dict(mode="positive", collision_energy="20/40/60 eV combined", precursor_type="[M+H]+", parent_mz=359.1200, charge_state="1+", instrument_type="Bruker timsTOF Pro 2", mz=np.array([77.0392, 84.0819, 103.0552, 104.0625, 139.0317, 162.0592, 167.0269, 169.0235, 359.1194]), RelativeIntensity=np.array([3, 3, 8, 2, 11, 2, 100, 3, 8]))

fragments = 167.0269 C7H7N2OS+; 139.0317 C6H7N2S+; 103.0552 C8H7+
diagnostic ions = 84.0819 = tetrahydropyridinium (piperidine type); 77.0392 = phenyl
formula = C16H23ClN2O3S
smiles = Cc1cc(Cl)c(C(=O)N(C)C2CCN(S(C)(=O)=O)CC2)cc1C
name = 2-chloro-N-(1-methanesulfonylpiperidin-4-yl)-N,4,5-trimethylbenzamide
